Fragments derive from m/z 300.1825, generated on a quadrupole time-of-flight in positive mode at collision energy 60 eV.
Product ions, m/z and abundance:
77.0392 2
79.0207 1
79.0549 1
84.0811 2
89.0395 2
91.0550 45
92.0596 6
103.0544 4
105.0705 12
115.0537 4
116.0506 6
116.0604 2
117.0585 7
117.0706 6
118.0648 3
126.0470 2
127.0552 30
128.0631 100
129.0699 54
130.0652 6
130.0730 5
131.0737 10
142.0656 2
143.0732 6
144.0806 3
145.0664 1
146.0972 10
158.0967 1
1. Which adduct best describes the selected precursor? [M+H]+
2. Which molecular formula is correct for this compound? C16H21N5O
3. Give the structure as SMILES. O=C(Cn1nnnc1CCCc1ccccc1)NCC1CC1
4. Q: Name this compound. N-(cyclopropylmethyl)-2-[5-(3-phenylpropyl)-1H-1,2,3,4-tetrazol-1-yl]acetamide
